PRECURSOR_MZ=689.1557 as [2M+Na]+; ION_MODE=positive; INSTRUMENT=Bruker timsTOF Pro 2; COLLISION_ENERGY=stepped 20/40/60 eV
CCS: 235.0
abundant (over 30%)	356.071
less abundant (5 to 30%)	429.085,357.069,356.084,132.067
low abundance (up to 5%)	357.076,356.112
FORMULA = C14H14F3NO5
PRECURSOR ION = C28H28F6N2NaO10+
FRAGMENTS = 132.067 C5H10NO3+
SMILES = O=C(O)C1CN(C(=O)Cc2ccc(OC(F)(F)F)cc2)CCO1
